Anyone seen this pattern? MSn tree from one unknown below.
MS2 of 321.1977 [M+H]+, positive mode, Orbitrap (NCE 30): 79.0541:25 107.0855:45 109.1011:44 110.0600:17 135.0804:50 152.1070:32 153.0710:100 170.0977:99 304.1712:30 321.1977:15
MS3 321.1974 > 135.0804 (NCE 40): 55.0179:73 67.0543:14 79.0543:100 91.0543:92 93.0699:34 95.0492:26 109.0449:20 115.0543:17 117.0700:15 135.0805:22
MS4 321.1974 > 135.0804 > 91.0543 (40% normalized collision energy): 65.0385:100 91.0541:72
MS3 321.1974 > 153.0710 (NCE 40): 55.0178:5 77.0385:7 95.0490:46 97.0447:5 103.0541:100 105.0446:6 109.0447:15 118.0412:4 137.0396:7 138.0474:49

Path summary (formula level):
C18H26FN2O2+ -(C9H15FN2O)-> C9H11O+ -(C2H4O)-> C7H7+
C18H26FN2O2+ -(C9H16N2O)-> C9H10FO+
Neutral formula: C18H25FN2O2. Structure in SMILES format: C1CC(N)CCC12CC2C(=O)NCCc1cc(F)ccc1OC.
